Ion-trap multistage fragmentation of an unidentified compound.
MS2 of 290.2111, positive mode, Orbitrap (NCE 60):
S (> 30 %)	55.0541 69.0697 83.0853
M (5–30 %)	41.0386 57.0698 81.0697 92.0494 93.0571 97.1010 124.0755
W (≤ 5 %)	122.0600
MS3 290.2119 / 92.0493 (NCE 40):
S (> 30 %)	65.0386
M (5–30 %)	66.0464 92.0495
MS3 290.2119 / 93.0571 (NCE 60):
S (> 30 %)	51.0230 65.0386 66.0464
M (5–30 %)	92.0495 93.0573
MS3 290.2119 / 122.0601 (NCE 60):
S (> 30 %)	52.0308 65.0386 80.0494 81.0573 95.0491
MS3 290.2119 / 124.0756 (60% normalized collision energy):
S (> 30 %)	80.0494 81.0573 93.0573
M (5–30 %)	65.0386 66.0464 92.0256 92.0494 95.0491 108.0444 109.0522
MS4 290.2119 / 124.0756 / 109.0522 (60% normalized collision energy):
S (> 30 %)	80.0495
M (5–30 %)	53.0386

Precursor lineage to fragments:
C18H28NO2+, minus C12H22O2 gives C6H6N+
C18H28NO2+, minus C12H21O2 gives C6H7N+
C18H28NO2+, minus C11H20O gives C7H8NO+
C18H28NO2+, minus C11H18O gives C7H10NO+, minus CH3 gives C6H7NO+
{"adduct": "[M+H]+", "formula": "C18H27NO2", "class": "Monoterpenoids", "smiles": "COc1ccc(NC(=O)C2CC(C)CCC2C(C)C)cc1"}
